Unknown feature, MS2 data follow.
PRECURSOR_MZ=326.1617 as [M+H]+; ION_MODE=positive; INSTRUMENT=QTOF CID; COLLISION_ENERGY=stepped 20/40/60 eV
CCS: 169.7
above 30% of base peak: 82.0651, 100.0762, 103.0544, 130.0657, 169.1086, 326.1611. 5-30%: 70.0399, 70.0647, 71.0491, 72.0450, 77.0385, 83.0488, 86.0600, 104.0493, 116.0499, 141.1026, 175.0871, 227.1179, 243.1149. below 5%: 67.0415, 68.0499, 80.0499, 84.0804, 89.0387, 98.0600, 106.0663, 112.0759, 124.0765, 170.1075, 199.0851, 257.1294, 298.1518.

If [M+H]+ is correct, the neutral compound is 326.1617 - 1.0073 = 325.1544 Da.
Exam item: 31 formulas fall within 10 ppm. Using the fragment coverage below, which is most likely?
C17H19N5O2 +1.7 ppm, 99%
C14H20FN5O3 -1.8 ppm, 95%
C15H24N3O3P -3.4 ppm, 95%
C16H24ClN3O2 -3.9 ppm, 95%
C14H23N5O2S -8.7 ppm, 94%
C17H19N5O2 is favoured by the fragmentation data (+1.7 ppm; RDBE 11).
Annotated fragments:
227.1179 C14H15N2O+, loss of C3H5N3O
169.1086 C7H13N4O+, loss of C10H7NO
130.0657 C9H8N+, loss of C8H12N4O2
116.0499 C8H6N+, loss of C9H14N4O2
103.0544 C8H7+, loss of C9H13N5O2
100.0762 C5H10NO+, loss of C12H10N4O
82.0651 C5H8N+, loss of C12H12N4O2
Fragments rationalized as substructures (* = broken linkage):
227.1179 *C1(*)CCN(C(=O)CCc2ccc(C#N)cc2)C1
169.1086 *N1CCC(O)(Cn2ccnn2)C1
130.0657 *CCc1ccc(C#N)cc1
116.0499 *Cc1ccc(C#N)cc1
Which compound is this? 4-(3-{3-hydroxy-3-[(1H-1,2,3-triazol-1-yl)methyl]pyrrolidin-1-yl}-3-oxopropyl)benzonitrile, C17H19N5O2, SMILES N#Cc1ccc(CCC(=O)N2CCC(O)(Cn3ccnn3)C2)cc1.
